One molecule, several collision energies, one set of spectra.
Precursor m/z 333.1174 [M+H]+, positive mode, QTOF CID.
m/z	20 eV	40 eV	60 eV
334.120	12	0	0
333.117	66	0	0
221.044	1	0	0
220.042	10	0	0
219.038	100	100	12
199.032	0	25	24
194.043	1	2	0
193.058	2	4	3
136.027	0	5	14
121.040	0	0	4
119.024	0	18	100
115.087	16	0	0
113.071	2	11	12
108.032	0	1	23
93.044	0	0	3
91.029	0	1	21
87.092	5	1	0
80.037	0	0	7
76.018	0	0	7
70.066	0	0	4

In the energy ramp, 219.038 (C8H6F3N2O2+) starts as the base peak and 119.024 (C6H3N2O+) ends as it.
{"fragments": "219.038 C8H6F3N2O2+; 199.032 C8H5F2N2O2+; 136.027 C6H4N2O2+; 119.024 C6H3N2O+; 115.087 C5H11N2O+; 113.071 C5H9N2O+; 108.032 C5H4N2O+; 91.029 C5H3N2+", "formula": "C13H15F3N4O3", "smiles": "CC1C(=O)NCCN1C(=O)Nc1ccnc(OCC(F)(F)F)c1"}
